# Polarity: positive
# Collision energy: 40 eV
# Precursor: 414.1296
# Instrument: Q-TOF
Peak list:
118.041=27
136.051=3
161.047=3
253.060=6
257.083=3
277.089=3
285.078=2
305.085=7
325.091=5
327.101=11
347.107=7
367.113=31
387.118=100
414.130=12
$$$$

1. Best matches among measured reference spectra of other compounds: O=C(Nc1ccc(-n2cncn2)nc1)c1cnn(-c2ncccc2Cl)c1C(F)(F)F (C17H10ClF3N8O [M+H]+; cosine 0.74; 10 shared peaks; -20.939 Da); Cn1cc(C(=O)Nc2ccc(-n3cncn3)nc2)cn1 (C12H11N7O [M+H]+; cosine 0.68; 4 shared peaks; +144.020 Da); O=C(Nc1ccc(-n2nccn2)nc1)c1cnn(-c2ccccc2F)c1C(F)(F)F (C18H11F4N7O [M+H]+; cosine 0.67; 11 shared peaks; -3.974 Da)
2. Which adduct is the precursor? [M+H]+
3. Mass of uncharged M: 413.1212
4. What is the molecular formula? C19H14F3N7O
5. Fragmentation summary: 327.101 C18H11N6O+, 305.085 C17H10FN4O+, 253.060 C12H8F3N2O+
6. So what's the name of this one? 1-(2-methylphenyl)-N-[6-(1H-1,2,4-triazol-1-yl)pyridin-3-yl]-5-(trifluoromethyl)-1H-pyrazole-4-carboxamide
7. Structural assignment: Cc1ccccc1-n1ncc(C(=O)Nc2ccc(-n3cncn3)nc2)c1C(F)(F)F
